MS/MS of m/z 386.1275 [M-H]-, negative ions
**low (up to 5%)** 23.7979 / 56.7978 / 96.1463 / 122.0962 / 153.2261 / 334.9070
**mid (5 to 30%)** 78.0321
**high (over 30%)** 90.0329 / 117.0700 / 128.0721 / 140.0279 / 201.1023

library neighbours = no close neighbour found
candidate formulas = C20H22ClN3O3 (-0.5 ppm), C13H21F4N5O2S (-1.1 ppm), C18H26FNO3S2 (+2.5 ppm), C15H19F6N3O2 (-8.7 ppm), C15H22ClN5O5 (+9.9 ppm); 109 CHNOPSFCl formulas within 10 ppm
formula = C20H22ClN3O3
rdbe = 11
name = 1-[1-(3-chloro-4-methylphenyl)-5-cyclopropyl-1H-pyrazole-4-carbonyl]piperidine-4-carboxylic acid
smiles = Cc1ccc(-n2ncc(C(=O)N3CCC(C(=O)O)CC3)c2C2CC2)cc1Cl
instrument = Bruker timsTOF Pro 2
collision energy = 60 eV
ccs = 206.2
